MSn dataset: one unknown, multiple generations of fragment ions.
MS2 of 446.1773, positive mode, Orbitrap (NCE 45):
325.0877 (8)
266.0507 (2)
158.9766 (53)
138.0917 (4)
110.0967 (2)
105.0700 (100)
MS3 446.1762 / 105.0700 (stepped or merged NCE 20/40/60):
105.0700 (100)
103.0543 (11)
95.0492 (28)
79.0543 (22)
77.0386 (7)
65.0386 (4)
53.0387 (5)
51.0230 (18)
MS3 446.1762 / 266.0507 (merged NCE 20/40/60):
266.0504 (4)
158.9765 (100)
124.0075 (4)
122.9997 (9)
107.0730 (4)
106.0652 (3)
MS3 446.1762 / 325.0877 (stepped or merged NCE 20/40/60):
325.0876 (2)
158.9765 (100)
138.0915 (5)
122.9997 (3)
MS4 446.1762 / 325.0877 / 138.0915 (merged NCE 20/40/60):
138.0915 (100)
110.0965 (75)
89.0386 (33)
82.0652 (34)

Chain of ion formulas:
C24H30Cl2N3O+, minus C16H21Cl2N3O gives C8H9+
C24H30Cl2N3O+, minus C10H16N2O gives C14H14Cl2N+
C24H30Cl2N3O+, minus C8H11N gives C16H19Cl2N2O+, minus C8H7Cl2N gives C8H12NO+
Identify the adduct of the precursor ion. [M+H]+. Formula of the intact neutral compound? C24H29Cl2N3O. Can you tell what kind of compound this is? Azaspirodecane derivatives. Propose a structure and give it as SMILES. Cc1ccc(CNC(=O)N2CCCC3(CCN(Cc4ccc(Cl)c(Cl)c4)C3)C2)cc1.
